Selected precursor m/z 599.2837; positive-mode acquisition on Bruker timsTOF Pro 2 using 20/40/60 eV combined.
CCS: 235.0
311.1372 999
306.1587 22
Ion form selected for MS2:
[2M+Na]+
Neutral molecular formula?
C16H20N2O3
Give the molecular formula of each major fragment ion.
311.1372 C16H20N2NaO3+
